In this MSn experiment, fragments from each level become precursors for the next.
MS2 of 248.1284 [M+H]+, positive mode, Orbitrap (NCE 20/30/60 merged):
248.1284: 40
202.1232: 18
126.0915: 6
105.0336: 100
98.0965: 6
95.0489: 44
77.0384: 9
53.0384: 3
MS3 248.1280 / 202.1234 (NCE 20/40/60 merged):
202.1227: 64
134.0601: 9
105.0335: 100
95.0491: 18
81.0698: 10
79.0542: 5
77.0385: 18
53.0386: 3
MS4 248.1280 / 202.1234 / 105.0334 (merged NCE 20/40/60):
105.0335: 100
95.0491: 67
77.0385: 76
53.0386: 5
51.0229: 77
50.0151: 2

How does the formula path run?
C14H18NO3+, minus CH2O2 gives C13H16NO+, minus C6H11N gives C7H5O+
{"formula": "C14H17NO3", "smiles": "c1cccc(C(=O)N2CCC(C)(C(=O)O)CC2)c1", "name": "1-benzoyl-4-methylpiperidine-4-carboxylic acid"}
